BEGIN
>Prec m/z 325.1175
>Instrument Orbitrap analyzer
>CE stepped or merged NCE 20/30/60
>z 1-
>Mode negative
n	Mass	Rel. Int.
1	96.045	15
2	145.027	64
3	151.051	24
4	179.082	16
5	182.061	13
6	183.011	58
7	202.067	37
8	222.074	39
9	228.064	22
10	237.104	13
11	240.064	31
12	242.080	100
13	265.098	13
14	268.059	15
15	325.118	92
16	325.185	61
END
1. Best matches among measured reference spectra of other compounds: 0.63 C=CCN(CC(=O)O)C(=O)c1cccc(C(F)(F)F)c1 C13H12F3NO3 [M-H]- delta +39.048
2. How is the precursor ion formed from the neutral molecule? [M-H]-
3. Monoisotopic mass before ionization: 326.1242
4. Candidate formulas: C16H17F3N2O2 (+1.7 ppm), C13H19ClN6O2 (-3.1 ppm), C13H21ClF6 (+3.6 ppm); 29 CHNOPSFCl formulas within 5 ppm
5. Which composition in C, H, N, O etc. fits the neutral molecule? C16H17F3N2O2
6. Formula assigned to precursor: C16H16F3N2O2-
7. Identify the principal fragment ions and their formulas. 242.080 C12H11F3NO-, 240.064 C12H9F3NO-, 228.064 C11H9F3NO-, 222.074 C12H10F2NO-, 202.067 C12H9FNO-, 179.082 C9H11N2O2-, 151.051 C7H7N2O2-, 145.027 C7H4F3-
8. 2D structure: FC(F)(F)c1cccc(C(=O)N2CCCC2C(=O)NC2CC2)c1
